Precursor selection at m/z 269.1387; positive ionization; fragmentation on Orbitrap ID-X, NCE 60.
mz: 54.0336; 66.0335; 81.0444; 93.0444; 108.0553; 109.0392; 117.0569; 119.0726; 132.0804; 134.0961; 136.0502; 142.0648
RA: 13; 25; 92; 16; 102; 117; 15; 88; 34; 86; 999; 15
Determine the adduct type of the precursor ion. [M+H]+
Elemental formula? C15H16N4O
Resolved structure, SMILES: Cc1ccc2c(c1)CCN2C(=O)Nc1cnc(C)nc1
